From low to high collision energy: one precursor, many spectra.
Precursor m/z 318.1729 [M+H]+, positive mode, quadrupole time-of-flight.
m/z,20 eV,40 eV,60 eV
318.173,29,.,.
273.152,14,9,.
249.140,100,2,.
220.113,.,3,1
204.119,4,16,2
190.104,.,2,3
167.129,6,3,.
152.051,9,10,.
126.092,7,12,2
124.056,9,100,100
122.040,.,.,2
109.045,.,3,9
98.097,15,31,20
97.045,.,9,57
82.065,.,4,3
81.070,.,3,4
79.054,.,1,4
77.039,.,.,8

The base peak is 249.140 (C14H18FN2O+) when the collision energy is low and 124.056 (C7H7FN+) when it is high.
Interpreted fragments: 273.152 C15H18FN4+, 249.140 C14H18FN2O+, 204.119 C13H15FN+, 152.051 C8H7FNO+, 126.092 C7H12NO+, 124.056 C7H7FN+, 98.097 C6H12N+, 97.045 C6H6F+
What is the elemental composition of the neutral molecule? C16H20FN5O
Proposed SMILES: NC(=O)C(c1ccc(F)cc1)N1CCCCC1Cn1cncn1
